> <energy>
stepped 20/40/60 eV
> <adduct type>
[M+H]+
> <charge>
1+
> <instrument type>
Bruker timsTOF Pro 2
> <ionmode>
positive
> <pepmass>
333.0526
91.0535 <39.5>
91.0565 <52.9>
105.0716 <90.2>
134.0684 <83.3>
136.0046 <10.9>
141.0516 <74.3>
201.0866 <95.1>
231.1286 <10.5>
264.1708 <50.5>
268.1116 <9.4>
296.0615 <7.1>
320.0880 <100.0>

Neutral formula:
C13H11F3N2O3S
Calculated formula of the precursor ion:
C13H12F3N2O3S+
Note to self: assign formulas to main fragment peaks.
91.0535 C7H7+
Annotated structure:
O=c1[nH]cc(C(F)(F)F)cc1NS(=O)(=O)Cc1ccccc1
Identified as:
N-[2-oxo-5-(trifluoromethyl)-1,2-dihydropyridin-3-yl]-1-phenylmethanesulfonamide
